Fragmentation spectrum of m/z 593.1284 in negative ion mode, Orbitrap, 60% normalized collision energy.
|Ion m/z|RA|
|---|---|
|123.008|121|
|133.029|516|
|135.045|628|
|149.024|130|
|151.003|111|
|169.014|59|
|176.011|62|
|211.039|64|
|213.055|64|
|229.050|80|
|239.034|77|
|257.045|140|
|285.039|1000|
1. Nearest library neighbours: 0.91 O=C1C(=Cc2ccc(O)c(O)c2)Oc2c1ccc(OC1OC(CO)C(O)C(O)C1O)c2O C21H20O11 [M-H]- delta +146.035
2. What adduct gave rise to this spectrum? [M-H]-
3. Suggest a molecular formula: C30H26O13
4. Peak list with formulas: 285.039 C15H9O6-; 257.045 C14H9O5-; 229.050 C13H9O4-; 151.003 C7H3O4-; 149.024 C8H5O3-; 135.045 C8H7O2-; 133.029 C8H5O2-; 123.008 C6H3O3-
5. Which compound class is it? Phenylpropanoids and polyketides > Flavonoids > Flavonoid glycosides
6. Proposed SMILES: O=C(C=Cc1ccc(O)cc1)OCC1OC(Oc2ccc3c(=O)cc(-c4ccc(O)c(O)c4)oc3c2O)C(O)C(O)C1O
